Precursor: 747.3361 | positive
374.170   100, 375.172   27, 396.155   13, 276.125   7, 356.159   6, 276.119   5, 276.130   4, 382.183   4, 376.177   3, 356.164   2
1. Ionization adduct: [2M+H]+
2. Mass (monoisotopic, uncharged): 373.1638
3. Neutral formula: C19H23N3O5
4. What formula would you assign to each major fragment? 374.170 C19H24N3O5+, 356.159 C19H22N3O4+
5. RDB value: 10
6. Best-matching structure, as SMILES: CC=Cc1ccc(OCC(=O)N(C)CC(=O)Nc2cc(C)on2)c(OC)c1
7. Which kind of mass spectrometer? Bruker timsTOF Pro 2
8. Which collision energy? 20 eV
9. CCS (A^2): 267.2
